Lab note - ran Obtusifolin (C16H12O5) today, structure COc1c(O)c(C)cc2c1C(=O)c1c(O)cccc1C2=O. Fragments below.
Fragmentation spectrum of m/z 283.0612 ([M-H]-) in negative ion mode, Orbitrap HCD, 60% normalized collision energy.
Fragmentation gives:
mz,intensity
211.0390,3
212.0469,6
239.0339,49
240.0417,100
268.0366,23
